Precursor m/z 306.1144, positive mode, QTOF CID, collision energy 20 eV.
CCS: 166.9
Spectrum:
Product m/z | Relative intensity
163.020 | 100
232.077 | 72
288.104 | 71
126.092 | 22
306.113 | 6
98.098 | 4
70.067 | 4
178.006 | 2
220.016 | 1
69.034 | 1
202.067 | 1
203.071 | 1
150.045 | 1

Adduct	[M+H]+
Formula	C16H16FNO4
Smiles	CC(CN(C(=O)c1cc2cc(F)ccc2o1)C1CC1)C(=O)O
